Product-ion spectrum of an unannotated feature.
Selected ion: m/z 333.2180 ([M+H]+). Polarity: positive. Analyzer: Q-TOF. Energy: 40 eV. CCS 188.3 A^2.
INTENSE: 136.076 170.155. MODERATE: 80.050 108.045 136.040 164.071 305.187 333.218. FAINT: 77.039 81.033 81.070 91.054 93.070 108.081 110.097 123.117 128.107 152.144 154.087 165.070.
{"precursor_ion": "C19H29N2O3+", "formula": "C19H28N2O3", "smiles": "CCOc1cccc(CC(=O)N2CCC(C3CCCCO3)CC2)n1", "name": "2-(6-ethoxypyridin-2-yl)-1-[4-(oxan-2-yl)piperidin-1-yl]ethan-1-one"}
